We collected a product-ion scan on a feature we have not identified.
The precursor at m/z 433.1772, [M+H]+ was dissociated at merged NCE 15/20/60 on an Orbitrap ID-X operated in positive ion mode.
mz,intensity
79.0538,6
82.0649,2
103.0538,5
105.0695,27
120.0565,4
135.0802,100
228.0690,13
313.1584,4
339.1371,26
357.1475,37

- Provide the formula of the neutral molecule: C22H28N2O5S
- Resolved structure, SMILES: O=S(=O)(CCc1ccc(OC)cc1)NCC1CCN(C(=O)Oc2ccccc2)CC1
